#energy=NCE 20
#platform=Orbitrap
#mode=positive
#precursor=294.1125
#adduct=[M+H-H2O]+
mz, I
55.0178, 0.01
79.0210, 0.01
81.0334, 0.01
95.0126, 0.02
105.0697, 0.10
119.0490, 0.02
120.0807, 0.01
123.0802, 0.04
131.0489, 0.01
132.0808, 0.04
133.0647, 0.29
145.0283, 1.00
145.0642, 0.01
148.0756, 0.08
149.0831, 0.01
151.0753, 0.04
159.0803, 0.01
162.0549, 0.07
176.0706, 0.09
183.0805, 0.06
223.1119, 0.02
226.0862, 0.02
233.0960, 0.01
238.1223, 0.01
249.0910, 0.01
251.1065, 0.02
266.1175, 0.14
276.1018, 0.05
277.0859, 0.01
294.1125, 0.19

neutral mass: 311.1158
formula: C18H17NO4
neutral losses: H2O (water) to 276.1018; CO (carbon monoxide) to 266.1175
smiles: O=C(NCC(O)(c1ccco1)C1CC1)c1cc2ccccc2o1
